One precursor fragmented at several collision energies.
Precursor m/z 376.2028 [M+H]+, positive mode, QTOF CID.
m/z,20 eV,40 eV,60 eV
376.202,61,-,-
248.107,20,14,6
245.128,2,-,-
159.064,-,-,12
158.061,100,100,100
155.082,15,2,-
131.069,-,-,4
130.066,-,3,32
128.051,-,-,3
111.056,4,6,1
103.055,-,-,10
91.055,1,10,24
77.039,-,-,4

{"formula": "C23H25N3O2", "name": "rac-3-[(4aR,7aS)-4-benzyl-octahydropyrrolo[3,4-b][1,4]oxazine-6-carbonyl]-1-methyl-1H-indole", "smiles": "Cn1cc(C(=O)N2CC3OCCN(Cc4ccccc4)C3C2)c2ccccc21"}
